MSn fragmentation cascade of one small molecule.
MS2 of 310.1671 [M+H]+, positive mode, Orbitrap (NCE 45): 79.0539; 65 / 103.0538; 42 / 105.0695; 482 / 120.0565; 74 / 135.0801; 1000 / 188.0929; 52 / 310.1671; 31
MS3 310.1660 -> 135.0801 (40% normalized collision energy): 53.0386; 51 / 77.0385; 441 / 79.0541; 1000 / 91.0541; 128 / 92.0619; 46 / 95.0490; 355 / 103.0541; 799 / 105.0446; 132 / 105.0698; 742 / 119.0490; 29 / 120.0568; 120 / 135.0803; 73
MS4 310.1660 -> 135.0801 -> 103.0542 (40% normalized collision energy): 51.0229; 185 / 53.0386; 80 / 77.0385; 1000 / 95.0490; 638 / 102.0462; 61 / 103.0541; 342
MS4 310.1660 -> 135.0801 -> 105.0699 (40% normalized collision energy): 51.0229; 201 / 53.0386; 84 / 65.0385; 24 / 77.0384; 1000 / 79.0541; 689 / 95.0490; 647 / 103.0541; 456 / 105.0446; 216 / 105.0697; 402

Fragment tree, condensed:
C17H20N5O+ -(C8H9N5)-> C9H11O+ -(CH4O)-> C8H7+
C17H20N5O+ -(C8H9N5)-> C9H11O+ -(CH2O)-> C8H9+
{"formula": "C17H19N5O", "smiles": "COc1ccccc1CCNc1cc(-n2cc(C)cn2)ncn1"}
